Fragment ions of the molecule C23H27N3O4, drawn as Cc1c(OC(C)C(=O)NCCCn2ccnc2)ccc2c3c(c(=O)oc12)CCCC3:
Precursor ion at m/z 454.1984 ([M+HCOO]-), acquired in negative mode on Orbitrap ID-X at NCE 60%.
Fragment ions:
large (over 30%) at m/z 229.0861.
medium (5 to 30%) at m/z 44.9976; 67.0295.
small (up to 5%) at m/z 201.0553.
